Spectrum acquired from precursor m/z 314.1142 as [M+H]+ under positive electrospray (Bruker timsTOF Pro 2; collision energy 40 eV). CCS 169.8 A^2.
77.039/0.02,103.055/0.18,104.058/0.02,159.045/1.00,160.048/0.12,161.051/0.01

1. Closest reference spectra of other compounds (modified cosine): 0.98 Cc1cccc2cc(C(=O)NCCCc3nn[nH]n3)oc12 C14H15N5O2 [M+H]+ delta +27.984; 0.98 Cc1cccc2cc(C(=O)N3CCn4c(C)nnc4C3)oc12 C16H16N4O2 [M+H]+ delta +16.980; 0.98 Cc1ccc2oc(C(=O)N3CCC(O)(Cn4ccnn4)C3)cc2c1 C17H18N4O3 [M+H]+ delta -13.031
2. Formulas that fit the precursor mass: C16H21ClFNS (+0.6 ppm), C16H15N3O4 (+2.1 ppm), C11H24ClN3OS2 (+6.4 ppm), C9H17F6N3S (+7.0 ppm); 45 CHNOPSFCl formulas within 10 ppm
3. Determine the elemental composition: C16H15N3O4
4. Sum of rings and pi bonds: 11
5. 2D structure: Cc1cccc2cc(C(=O)N3CCOCC3c3ncon3)oc12
